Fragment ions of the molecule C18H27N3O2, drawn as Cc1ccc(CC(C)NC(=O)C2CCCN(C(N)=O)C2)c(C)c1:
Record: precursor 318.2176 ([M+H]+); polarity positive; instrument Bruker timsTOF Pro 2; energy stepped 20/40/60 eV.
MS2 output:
119.0860 999
147.1175 584
301.1919 521
84.0808 218
318.2187 111
91.0547 95
112.0757 95
155.0819 75
